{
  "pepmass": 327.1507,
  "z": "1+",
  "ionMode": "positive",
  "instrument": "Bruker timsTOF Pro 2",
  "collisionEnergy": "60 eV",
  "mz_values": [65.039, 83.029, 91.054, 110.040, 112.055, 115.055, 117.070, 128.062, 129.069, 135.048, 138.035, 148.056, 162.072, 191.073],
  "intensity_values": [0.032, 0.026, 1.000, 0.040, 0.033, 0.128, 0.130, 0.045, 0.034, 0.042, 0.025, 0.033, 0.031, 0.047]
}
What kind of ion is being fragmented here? [M+H]+
Formula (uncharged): C19H19FN2O2
Any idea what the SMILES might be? NC(=O)c1cc(NC(=O)C2(Cc3ccccc3)CCC2)ccc1F
